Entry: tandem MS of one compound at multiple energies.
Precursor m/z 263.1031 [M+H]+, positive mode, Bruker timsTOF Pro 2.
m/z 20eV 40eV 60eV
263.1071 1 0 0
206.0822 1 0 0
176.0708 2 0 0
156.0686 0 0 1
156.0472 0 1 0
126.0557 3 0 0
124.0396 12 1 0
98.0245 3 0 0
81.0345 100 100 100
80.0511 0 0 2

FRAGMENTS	124.0396 C6H6NO2+; 81.0345 C5H5O+
FORMULA	C13H14N2O4
SMILES	CN(Cc1ccoc1)C(=O)c1noc2c1COCC2
NAME	N-[(furan-3-yl)methyl]-N-methyl-4H,6H,7H-pyrano[3,4-d][1,2]oxazole-3-carboxamide
